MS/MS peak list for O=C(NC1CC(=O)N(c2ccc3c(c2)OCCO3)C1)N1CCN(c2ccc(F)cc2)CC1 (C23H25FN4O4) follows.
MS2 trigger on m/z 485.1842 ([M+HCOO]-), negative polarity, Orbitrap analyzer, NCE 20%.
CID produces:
30-100%	439.179
5-30%	44.998 179.098
